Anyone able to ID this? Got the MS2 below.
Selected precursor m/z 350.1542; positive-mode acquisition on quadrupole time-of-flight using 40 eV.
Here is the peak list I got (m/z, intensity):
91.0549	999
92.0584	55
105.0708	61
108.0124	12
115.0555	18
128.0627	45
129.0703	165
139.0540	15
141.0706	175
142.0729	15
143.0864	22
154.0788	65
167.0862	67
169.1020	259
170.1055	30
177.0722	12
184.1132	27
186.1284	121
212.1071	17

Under [M+H]+, neutral M equals 350.1542 - 1.0073 = 349.1469 Da.
For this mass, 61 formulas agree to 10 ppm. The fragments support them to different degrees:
C12H18F3N7O2 -1.4 ppm, 99%
C15H17F2N7O +1.9 ppm, 100%
C17H23N3O3S +2.6 ppm, 100%
In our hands C17H23N3O3S and C15H17F2N7O covered the product ions equally; we went with C17H23N3O3S (+2.6 ppm, RDBE 8).
Breaking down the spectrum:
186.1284 C13H16N+, loss of C4H8N2O3S
169.1020 C13H13+, loss of C4H11N3O3S
167.0862 C13H11+, loss of C4H13N3O3S
154.0788 C12H10+, loss of C5H14N3O3S
141.0706 C11H9+, loss of C6H15N3O3S
129.0703 C10H9+, loss of C7H15N3O3S
91.0549 C7H7+, loss of C10H17N3O3S
Correct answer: CNS(=O)(=O)CCNC(=O)N1C2C=C(c3ccccc3)CC1CC2 with formula C17H23N3O3S
Alternative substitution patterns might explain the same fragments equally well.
